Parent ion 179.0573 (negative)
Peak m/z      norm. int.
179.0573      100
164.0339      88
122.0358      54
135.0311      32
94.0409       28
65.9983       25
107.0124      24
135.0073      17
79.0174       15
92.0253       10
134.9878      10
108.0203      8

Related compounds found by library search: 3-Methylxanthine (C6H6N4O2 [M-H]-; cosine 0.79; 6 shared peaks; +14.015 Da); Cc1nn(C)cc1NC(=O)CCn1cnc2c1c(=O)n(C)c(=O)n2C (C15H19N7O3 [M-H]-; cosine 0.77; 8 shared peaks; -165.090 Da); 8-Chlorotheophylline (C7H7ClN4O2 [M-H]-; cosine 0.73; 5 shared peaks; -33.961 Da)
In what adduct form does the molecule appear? [M-H]-
Suggest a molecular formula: C7H8N4O2
Q: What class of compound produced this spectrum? Imidazopyrimidines / Purines and purine derivatives
Pathway, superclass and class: Alkaloids > Pseudoalkaloids
What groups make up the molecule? imidazole, pyrimidine
Predicted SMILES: Cn1c(=O)c2[nH]cnc2n(C)c1=O
Name: theophylline
Anyone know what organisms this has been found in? Paullinia cupana, Ilex paraguariensis and 13 more
Instrument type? Orbitrap ID-X, MSn scans merged into one pseudo-MS2
Which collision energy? stepped or merged NCE 20/40/45/60
